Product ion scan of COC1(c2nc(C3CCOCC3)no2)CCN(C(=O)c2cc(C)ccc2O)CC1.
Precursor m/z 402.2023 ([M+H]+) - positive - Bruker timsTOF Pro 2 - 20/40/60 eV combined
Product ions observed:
{"mz": [77.0389,79.0546,82.0654,83.0494,85.0652,107.0495,110.0605,135.0445,236.1399,268.1662,370.1763,402.2032],
 "RelativeIntensity": [7.7,3.5,2.3,6.2,3.2,13.4,12.7,100.0,21.9,35.6,3.8,37.7],
 "annotation": ["C6H5+","C6H7+","C5H8N+","C5H7O+","C5H9O+","C7H7O+","C6H8NO+","C8H7O2+","C12H18N3O2+","C13H22N3O3+","C20H24N3O4+","C21H28N3O5+"]}
